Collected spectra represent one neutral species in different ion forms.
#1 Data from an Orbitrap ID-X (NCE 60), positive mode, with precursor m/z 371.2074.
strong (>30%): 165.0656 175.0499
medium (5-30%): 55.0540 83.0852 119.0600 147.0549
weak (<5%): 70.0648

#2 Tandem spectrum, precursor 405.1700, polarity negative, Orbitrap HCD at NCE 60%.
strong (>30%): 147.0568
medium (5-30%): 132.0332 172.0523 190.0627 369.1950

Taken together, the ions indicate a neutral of 370.2001 from 371.2074 as [M+H]+, 370.2006 from 405.1700 as [M+Cl]-.
{"formula": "C20H26N4O3", "fragments": "from the [M+H]+ precursor, 175.0499 C9H7N2O2+; 165.0656 C8H9N2O2+; 147.0549 C8H7N2O+; 83.0852 C6H11+; 55.0540 C4H7+", "smiles": "Cn1c(=O)[nH]c2ccc(C(=O)NC3CCN(C(=O)C4CCCCC4)C3)cc21"}
